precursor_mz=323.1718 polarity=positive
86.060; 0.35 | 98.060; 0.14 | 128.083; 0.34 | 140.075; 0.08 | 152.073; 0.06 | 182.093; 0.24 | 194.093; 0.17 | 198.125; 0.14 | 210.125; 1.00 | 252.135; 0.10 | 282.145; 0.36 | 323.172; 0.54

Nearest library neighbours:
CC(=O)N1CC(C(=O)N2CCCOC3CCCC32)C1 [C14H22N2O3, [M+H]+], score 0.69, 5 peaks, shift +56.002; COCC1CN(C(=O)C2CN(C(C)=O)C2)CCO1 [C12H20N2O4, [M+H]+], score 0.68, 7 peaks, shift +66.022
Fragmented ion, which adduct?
[M+H]+
Which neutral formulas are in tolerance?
C15H22N4O4 (+1.3 ppm), C10H23ClN8O2 (+4.0 ppm), C16H23FN4S (+5.5 ppm), C15H25ClF2N2O (+6.8 ppm), C10H20F2N8O2 (-9.9 ppm); 28 CHNOPSFCl formulas within 10 ppm
What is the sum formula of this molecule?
C15H22N4O4
Q: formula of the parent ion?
C15H23N4O4+
Propose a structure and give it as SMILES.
C1C(C(=O)N2CCOC(c3noc(C(C)C)n3)C2)CN1C(C)=O
MS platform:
Bruker timsTOF Pro 2
Collision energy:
stepped 20/40/60 eV
Collision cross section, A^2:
179.9
